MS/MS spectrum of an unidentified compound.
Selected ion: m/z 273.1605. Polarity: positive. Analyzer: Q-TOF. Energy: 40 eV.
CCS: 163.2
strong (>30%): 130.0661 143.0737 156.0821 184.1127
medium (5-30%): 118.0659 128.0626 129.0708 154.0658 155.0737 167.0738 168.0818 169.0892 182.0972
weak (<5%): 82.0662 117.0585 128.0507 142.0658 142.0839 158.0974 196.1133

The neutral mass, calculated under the [M+H]+ assumption, is 273.1605 - 1.0073 = 272.1532 Da.
Candidates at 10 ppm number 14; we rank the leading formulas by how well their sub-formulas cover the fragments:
C16H20N2O2 +2.7 ppm, 99%
C9H17FN8O +8.4 ppm, 86%
C7H22FN6O2P +2.3 ppm, 72%
C16H20N2O2 explains the most fragment signal, so it is taken as the formula (+2.7 ppm, 8 rings plus double bonds).
Given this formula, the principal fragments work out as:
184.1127 C13H14N+, loss of C3H7NO2
169.0892 C12H11N+, loss of C4H10NO2
168.0818 C12H10N+, loss of C4H11NO2
156.0821 C11H10N+, loss of C5H11NO2
143.0737 C10H9N+, loss of C6H12NO2
130.0661 C9H8N+, loss of C7H13NO2
129.0708 C10H9+, loss of C6H12N2O2
Conclusion: 3-[2-(1H-indol-2-yl)piperidin-1-yl]propanoic acid, C16H20N2O2, O=C(O)CCN1CCCCC1c1cc2ccccc2[nH]1.
